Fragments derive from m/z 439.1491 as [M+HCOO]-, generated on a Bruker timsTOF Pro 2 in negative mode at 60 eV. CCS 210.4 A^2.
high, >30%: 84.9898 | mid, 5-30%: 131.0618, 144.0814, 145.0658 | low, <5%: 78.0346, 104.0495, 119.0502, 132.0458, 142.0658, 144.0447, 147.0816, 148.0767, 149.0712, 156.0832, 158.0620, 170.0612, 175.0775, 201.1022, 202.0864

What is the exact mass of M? 394.1504. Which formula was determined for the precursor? C21H22F3N2O5-. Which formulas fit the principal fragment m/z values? 202.0864 C12H12NO2-, 145.0658 C10H9O-, 144.0814 C10H10N-, 131.0618 C8H7N2-, 84.9898 CF3O-. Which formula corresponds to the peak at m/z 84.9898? CF3O-. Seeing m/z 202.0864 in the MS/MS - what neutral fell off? C9H10F3NO3. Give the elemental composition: C20H21F3N2O3. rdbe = 10. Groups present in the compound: amide, benzene ring, pyridine, trifluoromethyl. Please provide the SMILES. O=C(CCc1ccncc1)NC1(c2cccc(OC(F)(F)F)c2)CCOCC1.
